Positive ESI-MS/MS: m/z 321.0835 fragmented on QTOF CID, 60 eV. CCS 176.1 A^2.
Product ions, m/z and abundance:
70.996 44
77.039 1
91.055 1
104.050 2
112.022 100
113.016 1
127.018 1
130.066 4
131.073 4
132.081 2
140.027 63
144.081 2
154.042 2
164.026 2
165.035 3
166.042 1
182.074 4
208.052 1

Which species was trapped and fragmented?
[M+H]+
neutral_monoisotopic_mass:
320.0750
Proposed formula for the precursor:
C16H18ClN2OS+
Assigned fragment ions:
182.074 C10H13ClN+; 140.027 C7H7ClN+; 131.073 C9H9N+; 130.066 C9H8N+; 112.022 C5H6NS+
Can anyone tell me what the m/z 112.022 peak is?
C5H6NS+
Which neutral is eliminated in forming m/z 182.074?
C6H5NOS
MolecularFormula:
C16H17ClN2OS
Annotated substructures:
amide; benzene ring; thiazole; aryl chloride
What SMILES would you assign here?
Cc1nc(CC(=O)N2CC(C)(C)c3c(Cl)cccc32)cs1
